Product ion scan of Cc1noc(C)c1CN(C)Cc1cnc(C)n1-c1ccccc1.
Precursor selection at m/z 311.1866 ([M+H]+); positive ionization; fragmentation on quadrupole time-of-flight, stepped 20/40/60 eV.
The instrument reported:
311.1875 100
159.0922 78
110.0607 20
118.0656 19
91.0549 14
171.0922 12
117.0579 7
68.0504 5
130.0659 4
96.0690 3
CCS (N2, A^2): 170.9
